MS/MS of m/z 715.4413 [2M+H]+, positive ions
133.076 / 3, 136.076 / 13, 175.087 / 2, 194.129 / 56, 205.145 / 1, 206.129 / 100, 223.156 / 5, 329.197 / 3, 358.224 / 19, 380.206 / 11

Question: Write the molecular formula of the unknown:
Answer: C19H27N5O2
Question: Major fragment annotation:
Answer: 358.224 C19H28N5O2+; 223.156 C11H19N4O+; 206.129 C11H16N3O+; 194.129 C10H16N3O+; 136.076 C8H10NO+
Question: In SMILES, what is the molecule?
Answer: CC(C)c1[nH]ccc1C(=O)NCC1CCC(=O)N(C)C1c1cnn(C)c1
Question: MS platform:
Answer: Bruker timsTOF Pro 2
Question: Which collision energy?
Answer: 40 eV
Question: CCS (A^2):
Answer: 275.7
